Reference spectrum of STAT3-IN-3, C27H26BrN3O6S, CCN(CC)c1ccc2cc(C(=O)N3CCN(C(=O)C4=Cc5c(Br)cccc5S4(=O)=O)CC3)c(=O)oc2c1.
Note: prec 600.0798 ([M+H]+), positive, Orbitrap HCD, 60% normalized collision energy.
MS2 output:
ion 160.1121: 36
ion 173.0834: 20
ion 188.1071: 32
ion 244.0972: 100
ion 262.1080: 53
